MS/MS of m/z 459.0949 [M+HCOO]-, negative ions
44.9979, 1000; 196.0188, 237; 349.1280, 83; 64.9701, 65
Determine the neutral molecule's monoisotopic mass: 414.0962. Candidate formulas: C20H16F2N4O2S (+1.2 ppm), C23H10N8O (-2.6 ppm), C22H17ClF2N2O2 (+4.9 ppm); 129 CHNOPSFCl formulas within 5 ppm. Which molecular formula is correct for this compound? C20H16F2N4O2S. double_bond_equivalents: 14. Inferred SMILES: Cc1nnc2ccc(S(=O)(=O)N(Cc3ccccc3)c3cc(F)cc(F)c3)cn12. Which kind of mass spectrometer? Orbitrap ID-X. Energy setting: NCE 20%.
